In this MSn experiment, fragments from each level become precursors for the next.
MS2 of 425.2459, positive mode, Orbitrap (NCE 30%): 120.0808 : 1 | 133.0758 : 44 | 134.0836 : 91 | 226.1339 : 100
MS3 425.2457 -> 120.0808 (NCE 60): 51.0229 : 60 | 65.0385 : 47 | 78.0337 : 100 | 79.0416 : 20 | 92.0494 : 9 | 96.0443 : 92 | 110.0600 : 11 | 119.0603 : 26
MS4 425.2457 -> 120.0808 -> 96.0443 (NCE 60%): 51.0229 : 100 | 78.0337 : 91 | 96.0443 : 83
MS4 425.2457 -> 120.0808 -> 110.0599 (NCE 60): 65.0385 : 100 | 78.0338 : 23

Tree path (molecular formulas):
C26H29N6+ -(C18H19N5)-> C8H10N+
1. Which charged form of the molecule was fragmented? [M+H]+
2. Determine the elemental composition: C26H28N6
3. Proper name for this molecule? TPEN
4. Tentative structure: c1ccc(CN(CCN(Cc2ccccn2)Cc2ccccn2)Cc2ccccn2)nc1
